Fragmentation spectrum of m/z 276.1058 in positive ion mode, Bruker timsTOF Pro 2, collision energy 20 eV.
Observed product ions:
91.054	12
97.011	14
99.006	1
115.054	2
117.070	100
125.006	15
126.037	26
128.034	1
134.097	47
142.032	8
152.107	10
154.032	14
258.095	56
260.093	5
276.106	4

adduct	[M+H]+
candidate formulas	C15H17NO2S (+1.9 ppm), C10H18ClN5S (+5.0 ppm), C9H20Cl2FN3O (+6.5 ppm), C10H17F4NOS (+6.6 ppm), C8H14FN7OS (+7.5 ppm); 24 CHNOPSFCl formulas within 10 ppm
formula	C15H17NO2S
smiles	O=C(Cc1cccs1)NCC(O)Cc1ccccc1
